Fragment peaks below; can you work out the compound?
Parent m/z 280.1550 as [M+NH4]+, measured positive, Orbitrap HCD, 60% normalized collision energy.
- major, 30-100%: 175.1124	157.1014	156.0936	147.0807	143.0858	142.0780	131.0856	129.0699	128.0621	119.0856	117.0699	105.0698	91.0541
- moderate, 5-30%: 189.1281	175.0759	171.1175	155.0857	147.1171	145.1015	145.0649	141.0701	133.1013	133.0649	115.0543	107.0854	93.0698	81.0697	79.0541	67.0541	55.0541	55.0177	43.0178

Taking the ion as [M+NH4]+, the neutral mass is 280.1550 - 18.0338 = 262.1212 Da.
6 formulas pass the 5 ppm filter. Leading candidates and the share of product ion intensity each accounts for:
C8H18N6O2S -0.1 ppm, 19%
C15H18O4 +2.5 ppm, 96%
C16H14N4 -2.6 ppm, 82%
No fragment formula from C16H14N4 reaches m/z 147.0807, yet C15H18O4 explains it as C10H11O+.
Of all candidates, C15H18O4 explains the product ions best (+2.5 ppm, RDBE 7).
The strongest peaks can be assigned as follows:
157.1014 C12H13+, loss of C3H9NO4
147.0807 C10H11O+, loss of C5H11NO3
143.0858 C11H11+, loss of C4H11NO4
142.0780 C11H10+, loss of C4H12NO4
131.0856 C10H11+, loss of C5H11NO4
129.0699 C10H9+, loss of C5H13NO4
119.0856 C9H11+, loss of C6H11NO4
105.0698 C8H9+, loss of C7H13NO4
91.0541 C7H7+, loss of C8H15NO4
Biosynthetic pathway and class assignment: Terpenoids; Sesquiterpenoids
Primary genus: Ambrosia
The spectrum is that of Psilostachyin B, C15H18O4, SMILES C=C1C(=O)OC2C1CCC(C)=C1CCC(=O)OC12C.
